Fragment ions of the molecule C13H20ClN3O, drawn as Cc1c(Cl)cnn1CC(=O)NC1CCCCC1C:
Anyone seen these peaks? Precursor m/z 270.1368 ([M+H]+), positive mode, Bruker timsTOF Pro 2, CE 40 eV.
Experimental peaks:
peaks <- data.frame(x = c(69.0701, 97.1015, 102.0108, 117.0215, 129.0218, 174.0426),
  intensity = c(33, 102, 39, 147, 1000, 51),
  assignment = c("C5H9+", "C7H13+", NA, "C4H6ClN2+", "C5H6ClN2+", "C6H9ClN3O+"))
CCS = 166.3
